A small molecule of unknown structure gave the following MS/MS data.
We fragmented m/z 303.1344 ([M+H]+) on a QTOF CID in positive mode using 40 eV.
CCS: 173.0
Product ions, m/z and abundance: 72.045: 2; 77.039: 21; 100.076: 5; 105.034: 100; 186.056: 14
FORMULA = C16H18N2O4
SMILES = Cc1noc(-c2ccccc2)c1C(=O)OCCC(=O)N(C)C
